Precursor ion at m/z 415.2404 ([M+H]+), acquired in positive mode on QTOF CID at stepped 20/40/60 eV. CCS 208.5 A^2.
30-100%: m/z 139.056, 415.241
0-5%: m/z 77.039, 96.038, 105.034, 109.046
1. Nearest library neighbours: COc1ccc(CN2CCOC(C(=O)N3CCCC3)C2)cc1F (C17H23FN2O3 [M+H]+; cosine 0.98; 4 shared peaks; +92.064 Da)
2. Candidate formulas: C23H36ClFO3 (-1.4 ppm), C24H31FN2O3 (+3.0 ppm), C19H32ClFN6O (+5.1 ppm); 82 CHNOPSFCl formulas within 10 ppm
3. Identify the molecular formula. C24H31FN2O3
4. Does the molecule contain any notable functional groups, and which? amide; methoxy; tertiary amine; benzene ring; piperidine; aryl fluoride
5. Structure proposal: COc1ccc(CN2CCC(NC(=O)COc3ccc(C(C)C)cc3)CC2)cc1F
